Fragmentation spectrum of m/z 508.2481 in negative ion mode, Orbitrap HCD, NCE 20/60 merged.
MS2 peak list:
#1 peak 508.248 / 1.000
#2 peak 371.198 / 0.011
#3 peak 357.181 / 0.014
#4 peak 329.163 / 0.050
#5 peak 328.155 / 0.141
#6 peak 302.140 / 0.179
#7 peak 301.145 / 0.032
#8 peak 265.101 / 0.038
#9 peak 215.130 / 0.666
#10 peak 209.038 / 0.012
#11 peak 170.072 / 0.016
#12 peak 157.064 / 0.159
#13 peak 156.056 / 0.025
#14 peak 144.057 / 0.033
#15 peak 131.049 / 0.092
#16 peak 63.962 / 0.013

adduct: [M-H]-
formula: C26H35N7O2S
class: Piperazines
smiles: Cc1cnc(Nc2ccc(N3CCN(C)CC3)cc2)nc1Nc1cccc(S(=O)(=O)NC(C)(C)C)c1
